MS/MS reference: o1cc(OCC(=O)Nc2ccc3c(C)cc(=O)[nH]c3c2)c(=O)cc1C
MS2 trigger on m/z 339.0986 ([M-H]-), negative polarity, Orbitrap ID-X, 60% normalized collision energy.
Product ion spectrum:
strong (>30%): 69.0344 [C4H5O-] 125.0244 [C6H5O3-] 158.0615 [C10H8NO-] 173.0722 [C10H9N2O-]
medium (5-30%): 172.0771 185.0720 [C11H9N2O-] 213.0673 [C12H9N2O2-]
